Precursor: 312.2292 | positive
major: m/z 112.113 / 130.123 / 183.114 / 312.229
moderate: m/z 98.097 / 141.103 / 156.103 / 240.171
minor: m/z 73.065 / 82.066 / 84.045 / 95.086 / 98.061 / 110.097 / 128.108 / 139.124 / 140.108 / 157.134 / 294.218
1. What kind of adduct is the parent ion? [M+H]+
2. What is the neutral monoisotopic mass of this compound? 311.2209
3. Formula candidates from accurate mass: C13H30FN3O4 (-0.4 ppm), C16H29N3O3 (+3.3 ppm), C16H29F4N (-5.4 ppm); 12 CHNOPSFCl formulas within 10 ppm
4. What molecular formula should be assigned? C16H29N3O3
5. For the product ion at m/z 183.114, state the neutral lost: C7H15NO
6. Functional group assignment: amide, urea, piperidine, morpholine
7. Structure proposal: C1CN(C(C)=O)CCC1CNC(=O)N1CC(C)OC(C)(C)C1
8. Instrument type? Bruker timsTOF Pro 2
9. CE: stepped 20/40/60 eV
10. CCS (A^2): 177.9
